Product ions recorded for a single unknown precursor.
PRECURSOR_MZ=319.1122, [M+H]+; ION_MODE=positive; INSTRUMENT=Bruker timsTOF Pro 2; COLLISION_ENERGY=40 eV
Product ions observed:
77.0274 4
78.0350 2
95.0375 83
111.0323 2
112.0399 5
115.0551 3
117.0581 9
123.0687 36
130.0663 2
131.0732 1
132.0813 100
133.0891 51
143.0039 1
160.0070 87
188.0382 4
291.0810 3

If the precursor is [M+H]+, then M = 319.1122 - 1.0073 = 318.1049 Da.
formula_candidates=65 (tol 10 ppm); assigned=C16H18N2O3S; error=+3.5 ppm; rdbe=9
Assign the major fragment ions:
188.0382 C7H10NO3S+, loss of C9H9N
160.0070 C5H6NO3S+, loss of C11H13N
133.0891 C9H11N+, loss of C7H8NO3S
132.0813 C9H10N+, loss of C7H9NO3S
123.0687 C7H9NO+, loss of C9H10NO2S
117.0581 C8H7N+, loss of C8H12NO3S
95.0375 C5H5NO+, loss of C11H14NO2S
Substructure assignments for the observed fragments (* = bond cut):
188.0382 *S(=O)(=O)c1ccc(OCC)nc1
160.0070 *Oc1ccc(S(*)(=O)=O)cn1
133.0891 *N1CCCc2ccccc21
132.0813 *N1CCCc2ccccc21
The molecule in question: 1-[(6-ethoxypyridin-3-yl)sulfonyl]-1,2,3,4-tetrahydroquinoline (C16H18N2O3S), SMILES CCOc1ccc(S(=O)(=O)N2CCCc3ccccc32)cn1.
